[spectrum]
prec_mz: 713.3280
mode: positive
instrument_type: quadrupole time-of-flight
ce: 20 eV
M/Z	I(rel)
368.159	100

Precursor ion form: [2M+Na]+. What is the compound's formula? C18H23N3O4. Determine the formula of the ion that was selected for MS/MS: C36H46N6NaO8+. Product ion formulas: 368.159 C18H23N3NaO4+.
